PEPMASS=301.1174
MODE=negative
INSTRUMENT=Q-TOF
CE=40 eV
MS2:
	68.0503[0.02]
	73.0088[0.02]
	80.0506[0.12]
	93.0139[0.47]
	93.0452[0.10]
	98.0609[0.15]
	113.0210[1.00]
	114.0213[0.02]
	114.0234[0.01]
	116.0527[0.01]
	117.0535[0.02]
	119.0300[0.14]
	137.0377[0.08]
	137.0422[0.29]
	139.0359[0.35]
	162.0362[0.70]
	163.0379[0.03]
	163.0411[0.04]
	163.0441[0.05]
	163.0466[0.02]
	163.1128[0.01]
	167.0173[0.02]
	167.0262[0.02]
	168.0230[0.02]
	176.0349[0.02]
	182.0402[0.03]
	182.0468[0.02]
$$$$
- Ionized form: [M-H]-
- Exact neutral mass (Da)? 302.1242
- Which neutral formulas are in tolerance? C7H17F3N8S (-0.7 ppm), C14H17F3N2O2 (+1.5 ppm), C14H20F2N2OS (-5.8 ppm); 38 CHNOPSFCl formulas within 10 ppm
- What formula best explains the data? C14H17F3N2O2
- Elucidated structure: CC(NC(=O)N1CC(F)CC1CO)c1ccc(F)cc1F
